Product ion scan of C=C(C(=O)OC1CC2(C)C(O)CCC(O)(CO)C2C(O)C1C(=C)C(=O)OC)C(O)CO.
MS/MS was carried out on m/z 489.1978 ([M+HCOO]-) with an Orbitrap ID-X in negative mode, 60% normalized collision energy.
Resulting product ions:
**big peaks** 57.034,131.035
**mid-size peaks** 44.998,69.034,71.013,85.029,101.024,113.024
**small peaks** 59.050,87.045,137.097,163.076
